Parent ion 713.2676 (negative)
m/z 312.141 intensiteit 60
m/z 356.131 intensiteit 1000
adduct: [2M-H]-
formula: C20H20FNO4
fragments: 312.141 C19H19FNO2-
groups: carboxylic acid; amide; benzene ring; aryl fluoride
smiles: CC1CC(C(=O)NC(c2ccccc2)c2ccc(F)cc2)OC1C(=O)O
instrument: Bruker timsTOF Pro 2
collision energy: 20/40/60 eV combined
ccs: 259.9
